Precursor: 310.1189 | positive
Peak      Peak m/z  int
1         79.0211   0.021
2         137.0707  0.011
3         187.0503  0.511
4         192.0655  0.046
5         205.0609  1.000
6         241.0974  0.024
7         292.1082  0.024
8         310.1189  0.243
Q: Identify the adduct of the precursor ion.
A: [M+H]+
Q: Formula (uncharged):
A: C17H15N3O3
Q: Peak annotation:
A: 187.0503 C10H7N2O2+
Q: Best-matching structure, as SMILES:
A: COc1ccc(NC(=O)c2cnc3c(C)cccn3c2=O)cc1
Q: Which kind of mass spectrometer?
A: Orbitrap ID-X
Q: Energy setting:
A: NCE 20%
